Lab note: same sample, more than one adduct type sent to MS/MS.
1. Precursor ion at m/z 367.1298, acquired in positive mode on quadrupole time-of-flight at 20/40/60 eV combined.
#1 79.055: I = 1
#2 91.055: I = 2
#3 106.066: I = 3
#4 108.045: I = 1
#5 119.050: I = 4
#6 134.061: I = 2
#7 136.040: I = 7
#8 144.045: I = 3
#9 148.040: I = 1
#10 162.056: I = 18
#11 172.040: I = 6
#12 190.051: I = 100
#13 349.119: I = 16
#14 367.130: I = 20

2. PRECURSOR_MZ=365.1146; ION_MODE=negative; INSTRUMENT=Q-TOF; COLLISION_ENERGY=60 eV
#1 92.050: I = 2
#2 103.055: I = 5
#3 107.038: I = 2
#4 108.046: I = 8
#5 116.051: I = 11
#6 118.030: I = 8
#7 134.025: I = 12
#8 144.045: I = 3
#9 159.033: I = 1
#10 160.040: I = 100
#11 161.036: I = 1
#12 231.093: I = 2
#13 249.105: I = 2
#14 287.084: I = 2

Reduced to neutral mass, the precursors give 366.1225 from 367.1298 as [M+H]+; 366.1219 from 365.1146 as [M-H]-.
{"formula": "C20H18N2O5", "fragments": "from the [M-H]- precursor, 160.040 C9H6NO2-; 134.025 C7H4NO2-; 118.030 C7H4NO-; 116.051 C8H6N-; 108.046 C6H6NO-", "smiles": "CC1Oc2c(cccc2C(=O)N2CCc3cccc(C(=O)O)c3C2)NC1=O"}
